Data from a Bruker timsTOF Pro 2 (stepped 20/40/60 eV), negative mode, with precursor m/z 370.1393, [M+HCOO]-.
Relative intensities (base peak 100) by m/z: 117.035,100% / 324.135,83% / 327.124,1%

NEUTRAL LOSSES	CH2O2 (formic acid from the adduct) to 324.135
FORMULA	C18H19N3O3
NAME	N-[(2R,3S)-2-(1-methyl-1H-pyrazol-4-yl)oxan-3-yl]-1-benzofuran-3-carboxamide
SMILES	Cn1cc(C2OCCCC2NC(=O)c2coc3ccccc23)cn1
